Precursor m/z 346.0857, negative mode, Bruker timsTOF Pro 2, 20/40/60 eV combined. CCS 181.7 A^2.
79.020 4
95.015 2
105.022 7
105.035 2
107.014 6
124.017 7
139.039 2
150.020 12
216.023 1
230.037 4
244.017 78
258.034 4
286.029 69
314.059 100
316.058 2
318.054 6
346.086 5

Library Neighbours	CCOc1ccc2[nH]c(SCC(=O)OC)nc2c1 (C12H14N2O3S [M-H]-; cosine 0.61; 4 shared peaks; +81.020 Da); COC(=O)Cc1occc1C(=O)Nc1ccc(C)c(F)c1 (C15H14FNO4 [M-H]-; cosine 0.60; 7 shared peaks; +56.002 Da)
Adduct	[M-H]-
Formula	C18H18ClNO4
Fragments	314.059 C17H13ClNO3-; 286.029 C15H9ClNO3-; 244.017 C13H7ClNO2-; 150.020 C7H4NO3-; 105.022 C6H3NO-
Neutral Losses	CH4O (methanol) to 314.059
Smiles	COC(=O)Cc1occc1C(=O)NC1(c2ccc(Cl)cc2)CCC1
